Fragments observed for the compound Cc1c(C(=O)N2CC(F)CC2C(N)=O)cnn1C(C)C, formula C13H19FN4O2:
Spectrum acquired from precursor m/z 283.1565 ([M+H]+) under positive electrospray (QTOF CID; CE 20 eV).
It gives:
# s (above 30% of base peak)
151.0877
# m (5-30%)
109.0402 / 266.1309 [C13H17FN3O2+] / 283.1572 [C13H20FN4O2+]
# w (below 5%)
196.0889 [C9H11FN3O+] / 224.0839 [C10H11FN3O2+]
